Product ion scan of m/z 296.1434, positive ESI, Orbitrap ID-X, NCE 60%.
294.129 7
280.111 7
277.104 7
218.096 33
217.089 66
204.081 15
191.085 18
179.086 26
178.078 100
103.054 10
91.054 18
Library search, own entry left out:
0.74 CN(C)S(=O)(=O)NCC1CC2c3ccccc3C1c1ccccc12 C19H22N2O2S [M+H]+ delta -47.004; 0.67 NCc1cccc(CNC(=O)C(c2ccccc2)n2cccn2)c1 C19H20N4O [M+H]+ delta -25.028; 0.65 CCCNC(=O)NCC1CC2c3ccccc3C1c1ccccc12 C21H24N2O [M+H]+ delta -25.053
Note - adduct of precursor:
[M+H-H2O]+
How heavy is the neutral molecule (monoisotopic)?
313.1467
Possible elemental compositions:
C22H19NO (+0.1 ppm), C12H17F2N7O (+1.4 ppm), C10H22F2N5O2P (-3.9 ppm); 17 CHNOPSFCl formulas within 5 ppm
Candidate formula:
C22H19NO
Identify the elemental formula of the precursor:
C22H18N+
Annotate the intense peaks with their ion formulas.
218.096 C16H12N+, 217.089 C16H11N+, 179.086 C14H11+, 178.078 C14H10+, 91.054 C7H7+
Any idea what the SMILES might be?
OC(Cc1c[nH]c2ccccc12)(c1ccccc1)c1ccccc1
